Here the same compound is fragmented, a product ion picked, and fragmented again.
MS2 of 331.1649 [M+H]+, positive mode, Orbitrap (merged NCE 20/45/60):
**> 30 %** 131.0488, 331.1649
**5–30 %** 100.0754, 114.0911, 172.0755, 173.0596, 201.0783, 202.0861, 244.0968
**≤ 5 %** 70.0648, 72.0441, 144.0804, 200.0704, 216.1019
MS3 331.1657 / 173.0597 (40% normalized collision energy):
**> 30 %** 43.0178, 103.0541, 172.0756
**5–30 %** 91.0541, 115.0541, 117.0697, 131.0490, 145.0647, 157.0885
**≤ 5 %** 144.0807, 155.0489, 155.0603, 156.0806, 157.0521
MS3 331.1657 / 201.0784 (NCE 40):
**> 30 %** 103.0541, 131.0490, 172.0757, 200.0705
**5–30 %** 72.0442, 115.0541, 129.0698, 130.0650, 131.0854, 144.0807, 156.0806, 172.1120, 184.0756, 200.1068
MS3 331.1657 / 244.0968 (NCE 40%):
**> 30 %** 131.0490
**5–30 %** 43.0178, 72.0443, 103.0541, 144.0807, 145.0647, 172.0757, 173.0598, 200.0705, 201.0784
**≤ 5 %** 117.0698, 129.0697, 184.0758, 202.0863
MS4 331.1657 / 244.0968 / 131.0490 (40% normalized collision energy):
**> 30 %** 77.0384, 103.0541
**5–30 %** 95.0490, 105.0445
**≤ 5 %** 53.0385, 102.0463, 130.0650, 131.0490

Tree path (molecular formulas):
C18H23N2O4+, minus C7H14N2O2 gives C11H9O2+
C18H23N2O4+, minus C6H12NO2 gives C12H11NO2+
C18H23N2O4+, minus C4H9NO gives C14H14NO3+, minus C5H7NO2 gives C9H7O+
Question: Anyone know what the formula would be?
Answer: C18H22N2O4
Question: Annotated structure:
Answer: CC(=O)C1=C(O)C(=O)N(CCN2CCOCC2)C1c1ccccc1
